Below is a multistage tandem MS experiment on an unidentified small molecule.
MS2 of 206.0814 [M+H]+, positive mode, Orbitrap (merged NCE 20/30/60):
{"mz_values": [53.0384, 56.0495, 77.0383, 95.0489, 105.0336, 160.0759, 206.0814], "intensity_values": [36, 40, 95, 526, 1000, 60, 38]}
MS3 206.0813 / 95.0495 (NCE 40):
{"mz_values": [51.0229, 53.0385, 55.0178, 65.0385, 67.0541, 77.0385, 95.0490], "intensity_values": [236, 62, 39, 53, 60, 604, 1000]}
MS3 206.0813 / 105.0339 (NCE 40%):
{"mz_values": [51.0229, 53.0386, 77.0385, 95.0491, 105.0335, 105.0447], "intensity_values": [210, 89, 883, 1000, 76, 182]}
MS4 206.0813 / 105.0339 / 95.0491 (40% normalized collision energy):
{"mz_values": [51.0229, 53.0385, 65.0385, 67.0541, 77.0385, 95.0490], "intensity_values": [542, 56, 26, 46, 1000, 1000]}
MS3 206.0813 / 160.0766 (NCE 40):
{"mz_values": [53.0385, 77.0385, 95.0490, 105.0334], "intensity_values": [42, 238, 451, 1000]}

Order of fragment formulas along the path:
C11H12NO3+, minus C4H7NO2 gives C7H5O+
C11H12NO3+, minus CH2O2 gives C10H10NO+
Give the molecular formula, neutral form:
C11H11NO3
Best-matching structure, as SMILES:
O=C(O)C1CCN1C(=O)c1ccccc1
